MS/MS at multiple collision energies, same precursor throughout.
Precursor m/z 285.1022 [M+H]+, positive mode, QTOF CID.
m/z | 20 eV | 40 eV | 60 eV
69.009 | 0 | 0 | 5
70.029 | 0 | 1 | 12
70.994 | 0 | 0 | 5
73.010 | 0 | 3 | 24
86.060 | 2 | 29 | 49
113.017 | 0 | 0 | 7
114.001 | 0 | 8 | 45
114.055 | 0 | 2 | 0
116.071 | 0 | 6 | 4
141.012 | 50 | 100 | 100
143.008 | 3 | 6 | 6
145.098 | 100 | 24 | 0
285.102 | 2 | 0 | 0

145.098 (C6H13N2O2+) dominates at low energy and 141.012 (C5H5N2OS+) at high energy.
1. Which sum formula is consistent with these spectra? C11H16N4O3S
2. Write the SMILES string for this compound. c1(NC(=O)N2CCOC(C(=O)NC)C2)nc(C)cs1
